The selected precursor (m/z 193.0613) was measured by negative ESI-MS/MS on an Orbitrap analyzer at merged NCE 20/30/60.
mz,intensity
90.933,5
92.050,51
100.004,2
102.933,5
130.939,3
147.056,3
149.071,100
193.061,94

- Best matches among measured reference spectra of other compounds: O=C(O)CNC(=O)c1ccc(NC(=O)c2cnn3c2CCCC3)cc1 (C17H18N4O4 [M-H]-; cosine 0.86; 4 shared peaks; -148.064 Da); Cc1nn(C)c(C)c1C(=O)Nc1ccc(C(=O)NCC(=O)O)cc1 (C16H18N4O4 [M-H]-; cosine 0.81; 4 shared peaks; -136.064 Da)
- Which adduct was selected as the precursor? [M-H]-
- Candidate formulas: C7H12F2N2S (-1.8 ppm), C9H10N2O3 (-2.9 ppm)
- Which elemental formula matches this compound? C9H10N2O3
- In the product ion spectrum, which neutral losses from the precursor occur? CO2 (carbon dioxide) to 149.071; CH2O2 (formic acid (or H2O + CO)) to 147.056
- Based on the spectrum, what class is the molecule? Benzenoids > Benzene and substituted derivatives > Benzoic acids and derivatives
- Which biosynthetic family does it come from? Amino acids and Peptides; Small peptides; Aminoacids
- Name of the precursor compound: 4-Aminohippuric acid
- Structure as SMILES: O=C(NCC(=O)O)c1ccc(N)cc1
- Natural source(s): Daphnia magna
